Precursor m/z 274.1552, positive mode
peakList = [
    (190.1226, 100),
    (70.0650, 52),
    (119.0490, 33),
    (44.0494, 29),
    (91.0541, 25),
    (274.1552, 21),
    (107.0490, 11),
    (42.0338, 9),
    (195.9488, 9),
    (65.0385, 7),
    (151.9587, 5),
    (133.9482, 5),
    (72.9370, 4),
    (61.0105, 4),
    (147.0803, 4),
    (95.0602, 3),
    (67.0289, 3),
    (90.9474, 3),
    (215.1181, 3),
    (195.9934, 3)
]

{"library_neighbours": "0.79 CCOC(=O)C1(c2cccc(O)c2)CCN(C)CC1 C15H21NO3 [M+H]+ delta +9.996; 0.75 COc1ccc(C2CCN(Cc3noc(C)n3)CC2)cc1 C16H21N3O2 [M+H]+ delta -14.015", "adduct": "[M+H]+", "formula": "C15H19N3O2", "smiles": "Cc1nc(CN2CCC(c3ccc(O)cc3)CC2)no1", "name": "4-{1-[(5-methyl-1,2,4-oxadiazol-3-yl)methyl]piperidin-4-yl}phenol", "instrument": "Orbitrap ID-X, MSn scans merged into one pseudo-MS2", "collision_energy": "merged NCE 20/30/40/60"}
